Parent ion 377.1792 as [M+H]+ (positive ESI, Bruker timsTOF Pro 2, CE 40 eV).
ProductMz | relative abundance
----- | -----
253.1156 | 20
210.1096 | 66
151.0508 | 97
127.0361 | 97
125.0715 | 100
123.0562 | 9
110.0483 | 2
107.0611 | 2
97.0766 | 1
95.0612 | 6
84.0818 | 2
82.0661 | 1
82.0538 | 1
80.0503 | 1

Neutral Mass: 376.1711
Precursor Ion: C19H23F2N4O2+
Fragments: 253.1156 C13H15F2N2O+; 210.1096 C12H14F2N+; 151.0508 C7H7N2O2+; 127.0361 C7H5F2+
Formula: C19H22F2N4O2
Rdbe: 10
Groups: tertiary amine, urea, benzene ring, pyridine, piperidine, aryl fluoride
Smiles: Cn1cccc(NC(=O)NC2CCCN(Cc3c(F)cccc3F)C2)c1=O
